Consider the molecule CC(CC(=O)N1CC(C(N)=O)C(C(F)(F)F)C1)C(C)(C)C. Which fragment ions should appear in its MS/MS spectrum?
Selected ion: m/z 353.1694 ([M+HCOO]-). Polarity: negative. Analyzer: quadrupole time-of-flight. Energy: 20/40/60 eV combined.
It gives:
BIG PEAKS [>30%]:
247.1442 [C14H19N2O2-] 267.1506 [C14H20FN2O2-] 287.1564 [C14H21F2N2O2-]
MID-SIZE PEAKS [5-30%]:
92.0145 [C5H2NO-] 112.0188 121.0412 [C6H5N2O-] 141.0467 [C6H6FN2O-] 142.1245 [C8H16NO-] 307.1709
SMALL PEAKS [<5%]:
307.1640 [C14H22F3N2O2-]
Collision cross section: 178.7
